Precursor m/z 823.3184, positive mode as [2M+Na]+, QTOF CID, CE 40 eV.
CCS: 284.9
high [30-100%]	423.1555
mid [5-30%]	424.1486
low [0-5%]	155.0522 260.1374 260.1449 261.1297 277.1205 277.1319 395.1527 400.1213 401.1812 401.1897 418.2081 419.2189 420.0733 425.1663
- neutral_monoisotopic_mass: 400.1648
- What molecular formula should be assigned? C22H20N6O2
- Formula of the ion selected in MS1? C44H40N12NaO4+
- What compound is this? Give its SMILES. O=C(NC1CCCN(C(=O)c2cnc3[nH]nnc3c2)C1)c1ccc2ccccc2c1
